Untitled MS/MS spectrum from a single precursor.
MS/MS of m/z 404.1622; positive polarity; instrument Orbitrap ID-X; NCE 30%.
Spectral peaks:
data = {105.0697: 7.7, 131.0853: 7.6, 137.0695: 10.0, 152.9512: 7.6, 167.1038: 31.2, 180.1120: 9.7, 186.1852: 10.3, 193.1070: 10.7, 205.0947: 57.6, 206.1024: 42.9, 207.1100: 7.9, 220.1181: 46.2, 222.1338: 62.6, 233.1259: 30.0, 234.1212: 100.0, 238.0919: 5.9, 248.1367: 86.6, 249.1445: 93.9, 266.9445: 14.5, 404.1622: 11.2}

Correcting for [M+H]+, the parent compound comes out at 404.1622 - 1.0073 = 403.1549 Da.
Accurate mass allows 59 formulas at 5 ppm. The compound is C16H21N9O2S (+2.6 ppm, 11 rings plus double bonds).
Fragment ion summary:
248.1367 C9H14N9+, loss of C7H8O2S
234.1212 C8H12N9+, loss of C8H10O2S
233.1259 C9H13N8+, loss of C7H9NO2S
207.1100 C7H11N8+, loss of C9H11NO2S
205.0947 C7H9N8+, loss of C9H13NO2S
Give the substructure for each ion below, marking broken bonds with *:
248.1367 *N(c1nc(N(C)C)nc(N(C)C)n1)n1cnnc1
The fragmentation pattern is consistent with O=S(=O)(c1ccc(C)cc1)N(c1nc(N(C)C)nc(N(C)C)n1)n1cnnc1, formula C16H21N9O2S.
Isomers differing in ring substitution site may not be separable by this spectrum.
